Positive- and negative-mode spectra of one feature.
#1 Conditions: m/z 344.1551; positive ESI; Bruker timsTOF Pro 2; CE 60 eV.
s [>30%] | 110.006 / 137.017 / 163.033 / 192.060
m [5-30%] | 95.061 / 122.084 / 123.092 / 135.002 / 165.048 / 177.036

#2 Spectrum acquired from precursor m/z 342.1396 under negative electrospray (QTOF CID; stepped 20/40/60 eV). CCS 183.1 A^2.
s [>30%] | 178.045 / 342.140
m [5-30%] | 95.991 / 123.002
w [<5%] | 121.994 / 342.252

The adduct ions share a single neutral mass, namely 343.1478 from 344.1551 as [M+H]+, 343.1469 from 342.1396 as [M-H]-.
1. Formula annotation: C17H21N5OS
2. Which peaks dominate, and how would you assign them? from the [M-H]- precursor, 178.045 C8H8N3S-
3. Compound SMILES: CCc1nc(NCC2CCOC2c2ccnn2C)c2ccsc2n1
4. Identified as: 2-ethyl-N-{[(2R,3S)-2-(1-methyl-1H-pyrazol-5-yl)oxolan-3-yl]methyl}thieno[2,3-d]pyrimidin-4-amine
